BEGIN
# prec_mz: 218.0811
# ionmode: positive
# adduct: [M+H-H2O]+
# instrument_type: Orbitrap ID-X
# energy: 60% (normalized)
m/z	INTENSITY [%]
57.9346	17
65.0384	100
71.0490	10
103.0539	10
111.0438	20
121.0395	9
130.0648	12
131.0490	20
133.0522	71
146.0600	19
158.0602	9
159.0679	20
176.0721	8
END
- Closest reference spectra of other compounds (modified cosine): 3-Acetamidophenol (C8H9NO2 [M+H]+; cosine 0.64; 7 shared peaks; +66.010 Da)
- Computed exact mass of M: 235.0845
- Formulas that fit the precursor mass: C12H13NO4 (-0.3 ppm), C10H15F2NOS (+0.6 ppm), C7H14ClN5O2 (+3.3 ppm), C6H14N5O3P (+4.1 ppm)
- Formula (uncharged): C12H13NO4
- Best-matching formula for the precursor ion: C12H12NO3+
- For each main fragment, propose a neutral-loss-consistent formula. 159.0679 C10H9NO+; 133.0522 C8H7NO+; 65.0384 C5H5+
- Molecule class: Benzenoids > Phenols > 1-hydroxy-2-unsubstituted benzenoids
- Connectivity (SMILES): COC(=O)CC1CC(c2ccc(O)cc2)=NO1
- Which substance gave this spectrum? 3-(4-HYDROXYPHENYL)-4,5-DIHYDRO-5-ISOXAZOLE-ACETIC ACID METHYL ESTER
